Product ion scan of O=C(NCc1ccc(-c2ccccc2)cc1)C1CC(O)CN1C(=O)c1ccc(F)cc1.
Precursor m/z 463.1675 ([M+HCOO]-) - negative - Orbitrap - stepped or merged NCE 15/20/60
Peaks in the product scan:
big peaks (over 30%): 44.998 417.162 [C25H22FN2O3-] | mid-size peaks (5 to 30%): 41.998 [CNO-] 66.034 [C4H4N-] 82.029 [C4H4NO-] 95.030 [C6H4F-] 138.035 [C10H4N-] 190.067 [C14H8N-]
